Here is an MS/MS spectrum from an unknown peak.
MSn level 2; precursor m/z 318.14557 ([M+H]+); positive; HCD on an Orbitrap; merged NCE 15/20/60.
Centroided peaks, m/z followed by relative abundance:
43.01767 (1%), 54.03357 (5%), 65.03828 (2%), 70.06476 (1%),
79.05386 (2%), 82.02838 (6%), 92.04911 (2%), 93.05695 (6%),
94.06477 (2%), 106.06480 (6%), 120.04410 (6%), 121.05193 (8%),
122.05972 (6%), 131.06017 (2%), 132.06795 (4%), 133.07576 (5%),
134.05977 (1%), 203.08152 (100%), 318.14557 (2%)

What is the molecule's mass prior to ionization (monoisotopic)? 317.1376. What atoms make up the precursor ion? C16H20N3O4+. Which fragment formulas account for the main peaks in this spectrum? 203.08152 C11H11N2O2+; 133.07576 C8H9N2+; 122.05972 C7H8NO+; 121.05193 C7H7NO+; 120.04410 C7H6NO+; 106.06480 C7H8N+; 93.05695 C6H7N+; 82.02838 C4H4NO+. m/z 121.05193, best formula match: C7H7NO+. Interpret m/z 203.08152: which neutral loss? C5H9NO2. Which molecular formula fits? C16H19N3O4. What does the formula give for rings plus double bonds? 9. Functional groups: carboxylic acid, amide, pyrrolidine. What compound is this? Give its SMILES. C1(C(=O)O)CCCN1C(=O)c1cc(C)n(-c2cc(C)on2)c1C.
